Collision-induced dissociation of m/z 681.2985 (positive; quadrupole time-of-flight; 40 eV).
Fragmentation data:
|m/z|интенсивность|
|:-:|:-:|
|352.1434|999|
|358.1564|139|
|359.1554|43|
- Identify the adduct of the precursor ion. [2M+Na]+
- Candidate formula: C18H20FN3O2
- MS2 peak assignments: 352.1434 C18H20FN3NaO2+
